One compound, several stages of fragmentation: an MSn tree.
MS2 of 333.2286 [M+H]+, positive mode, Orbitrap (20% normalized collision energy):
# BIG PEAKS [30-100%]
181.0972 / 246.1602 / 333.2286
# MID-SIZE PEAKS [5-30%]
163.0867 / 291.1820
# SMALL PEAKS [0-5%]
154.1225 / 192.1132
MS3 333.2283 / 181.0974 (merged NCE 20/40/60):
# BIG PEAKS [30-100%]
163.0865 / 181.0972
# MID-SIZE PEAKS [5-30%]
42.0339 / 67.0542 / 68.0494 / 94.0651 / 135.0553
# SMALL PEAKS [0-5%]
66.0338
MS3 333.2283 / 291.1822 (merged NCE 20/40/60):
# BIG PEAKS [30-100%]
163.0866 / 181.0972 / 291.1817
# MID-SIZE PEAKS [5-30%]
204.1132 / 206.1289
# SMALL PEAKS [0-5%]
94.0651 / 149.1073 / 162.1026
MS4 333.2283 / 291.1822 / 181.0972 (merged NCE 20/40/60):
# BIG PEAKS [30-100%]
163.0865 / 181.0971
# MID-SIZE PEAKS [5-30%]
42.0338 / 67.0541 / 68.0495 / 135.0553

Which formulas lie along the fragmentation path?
C18H29N4O2+, minus C9H16N2 gives C9H13N2O2+
C18H29N4O2+, minus C3H6 gives C15H23N4O2+, minus C6H10N2 gives C9H13N2O2+
Q: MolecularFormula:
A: C18H28N4O2
Q: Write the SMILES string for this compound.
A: CC1CN(C(=O)c2nn(C)c3c2CCCC3)CC1N1CCOCC1
